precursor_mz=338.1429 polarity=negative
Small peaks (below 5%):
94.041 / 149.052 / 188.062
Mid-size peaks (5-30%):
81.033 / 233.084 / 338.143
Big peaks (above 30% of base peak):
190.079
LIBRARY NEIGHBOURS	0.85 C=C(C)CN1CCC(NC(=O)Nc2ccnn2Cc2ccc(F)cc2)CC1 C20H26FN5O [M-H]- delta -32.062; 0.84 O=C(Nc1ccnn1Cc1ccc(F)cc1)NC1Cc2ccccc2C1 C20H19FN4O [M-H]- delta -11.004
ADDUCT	[M-H]-
CANDIDATE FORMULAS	C12H23ClF5N3 (+0.3 ppm), C12H26ClN5O2S (+1.8 ppm), C18H18FN5O (+1.9 ppm), C13H21N7O2S (+7.2 ppm); 42 CHNOPSFCl formulas within 10 ppm
FORMULA	C18H18FN5O
PRECURSOR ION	C18H17FN5O-
SMILES	O=C(NCCc1ccccn1)Nc1ccnn1Cc1ccc(F)cc1
NAME	3-{1-[(4-fluorophenyl)methyl]-1H-pyrazol-5-yl}-1-[2-(pyridin-2-yl)ethyl]urea
INSTRUMENT	Bruker timsTOF Pro 2
COLLISION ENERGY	20/40/60 eV combined
CCS	188.4
